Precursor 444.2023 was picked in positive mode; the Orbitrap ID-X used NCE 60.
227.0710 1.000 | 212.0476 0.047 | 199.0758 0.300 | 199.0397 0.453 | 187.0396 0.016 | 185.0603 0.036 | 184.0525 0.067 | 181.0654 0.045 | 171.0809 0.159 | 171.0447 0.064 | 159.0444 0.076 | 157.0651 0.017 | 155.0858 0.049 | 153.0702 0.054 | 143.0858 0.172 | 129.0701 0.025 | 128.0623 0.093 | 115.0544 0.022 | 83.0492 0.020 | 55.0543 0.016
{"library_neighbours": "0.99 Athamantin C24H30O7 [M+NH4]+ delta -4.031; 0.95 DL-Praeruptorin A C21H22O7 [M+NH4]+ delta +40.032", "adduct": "[M+NH4]+", "neutral_mass": "426.1679", "candidate_formulas": "C22H26ClF3N2O (-0.2 ppm), C14H28Cl2F4N6 (-0.9 ppm), C20H31ClN4S2 (+1.4 ppm), C24H26O7 (+1.5 ppm), C10H23F5N10OS (-2.9 ppm); 86 CHNOPSFCl formulas within 5 ppm", "formula": "C24H26O7", "smiles": "CC=C(C)C(=O)OC1c2c(ccc3ccc(=O)oc23)OC1C(C)(C)OC(=O)C=C(C)C", "name": "3'-Angeloyloxy-4'-senecioyloxy-2',3'-dihydrooroselol"}
